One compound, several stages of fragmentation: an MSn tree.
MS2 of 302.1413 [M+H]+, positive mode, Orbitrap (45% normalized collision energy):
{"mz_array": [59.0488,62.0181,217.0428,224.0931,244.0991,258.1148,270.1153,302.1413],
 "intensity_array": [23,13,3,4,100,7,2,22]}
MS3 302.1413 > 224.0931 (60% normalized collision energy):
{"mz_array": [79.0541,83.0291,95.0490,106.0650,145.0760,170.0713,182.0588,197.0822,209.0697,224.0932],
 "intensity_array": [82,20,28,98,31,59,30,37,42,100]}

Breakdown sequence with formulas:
C15H17FN5O+ -(C3H7FO)-> C12H10N5+
{"formula": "C15H16FN5O", "smiles": "COCCn1cnc2c(Nc3cc(F)ccc3C)ncnc21"}
